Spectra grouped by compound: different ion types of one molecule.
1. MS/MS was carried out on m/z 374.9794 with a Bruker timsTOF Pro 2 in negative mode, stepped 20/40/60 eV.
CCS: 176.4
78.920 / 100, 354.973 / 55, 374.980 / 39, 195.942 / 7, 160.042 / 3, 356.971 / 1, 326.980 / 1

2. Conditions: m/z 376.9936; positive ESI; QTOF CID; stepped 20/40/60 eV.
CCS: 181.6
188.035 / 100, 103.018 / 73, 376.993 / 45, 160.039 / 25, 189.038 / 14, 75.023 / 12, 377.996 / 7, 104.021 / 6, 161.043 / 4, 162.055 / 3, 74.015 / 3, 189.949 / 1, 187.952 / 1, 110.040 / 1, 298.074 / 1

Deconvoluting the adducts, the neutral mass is 375.9867 from 374.9794 as [M-H]-, 375.9863 from 376.9936 as [M+H]+.
Identify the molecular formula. C16H10BrFN2O3. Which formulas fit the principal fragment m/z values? from the [M-H]- precursor, 354.973 C16H8BrN2O3-; 78.920 Br-. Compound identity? N-(4-bromo-2-fluorophenyl)-2-methyl-1,3-dioxo-2,3-dihydro-1H-isoindole-5-carboxamide. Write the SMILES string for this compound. CN1C(=O)c2ccc(C(=O)Nc3ccc(Br)cc3F)cc2C1=O.
